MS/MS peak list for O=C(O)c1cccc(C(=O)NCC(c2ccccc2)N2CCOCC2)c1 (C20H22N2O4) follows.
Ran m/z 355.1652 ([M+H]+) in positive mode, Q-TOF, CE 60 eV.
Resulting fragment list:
strong (>30%): 121.0287 [C7H5O2+] 149.0238 [C8H5O3+]
medium (5-30%): 65.0386 93.0338 [C6H5O+]
weak (<5%): 75.0230 [C6H3+] 88.0757 [C4H10NO+] 103.0180 [C7H3O+]
CCS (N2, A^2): 188.7
